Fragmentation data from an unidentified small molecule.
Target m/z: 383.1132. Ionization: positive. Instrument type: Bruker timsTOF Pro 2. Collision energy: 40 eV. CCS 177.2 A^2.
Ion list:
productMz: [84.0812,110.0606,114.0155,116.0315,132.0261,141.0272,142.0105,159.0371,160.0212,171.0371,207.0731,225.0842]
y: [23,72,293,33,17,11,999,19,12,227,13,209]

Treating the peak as [M+H]+ leaves a neutral of 383.1132 - 1.0073 = 382.1059 Da.
Taking C17H14F4N4O2 from the 155 candidates at 10 ppm (+1.7 ppm error, RDBE 11).
Identify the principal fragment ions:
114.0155 C5H2F2N+, loss of C12H13F2N3O2
110.0606 C6H8NO+, loss of C11H7F4N3O
The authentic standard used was N-[(3R)-1-(3,5-difluoropyridine-2-carbonyl)piperidin-3-yl]-3,5-difluoropyridine-2-carboxamide, C17H14F4N4O2, SMILES O=C(NC1CCCN(C(=O)c2ncc(F)cc2F)C1)c1ncc(F)cc1F.
